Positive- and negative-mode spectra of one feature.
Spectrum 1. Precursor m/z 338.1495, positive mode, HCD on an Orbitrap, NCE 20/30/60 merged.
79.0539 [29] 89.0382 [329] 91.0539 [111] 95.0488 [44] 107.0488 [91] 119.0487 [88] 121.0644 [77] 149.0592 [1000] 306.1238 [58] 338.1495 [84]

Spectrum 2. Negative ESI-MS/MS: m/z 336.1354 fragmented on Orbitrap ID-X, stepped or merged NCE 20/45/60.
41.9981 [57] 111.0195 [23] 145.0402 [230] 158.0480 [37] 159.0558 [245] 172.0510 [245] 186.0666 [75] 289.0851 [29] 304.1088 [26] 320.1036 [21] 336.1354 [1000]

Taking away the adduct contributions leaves 337.1422 from 338.1495 as [M+H]+, 337.1427 from 336.1354 as [M-H]-.
Q: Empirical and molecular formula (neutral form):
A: C19H19N3O3
Q: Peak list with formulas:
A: from the [M+H]+ precursor, 149.0592 C9H9O2+, 119.0487 C8H7O+, 107.0488 C7H7O+, 91.0539 C7H7+, 89.0382 C7H5+
Q: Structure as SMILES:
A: COCc1cccc(C(=O)N(C)Cc2nc(=O)c3ccccc3[nH]2)c1
Q: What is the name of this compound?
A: 3-(methoxymethyl)-N-methyl-N-[(4-oxo-3,4-dihydroquinazolin-2-yl)methyl]benzamide
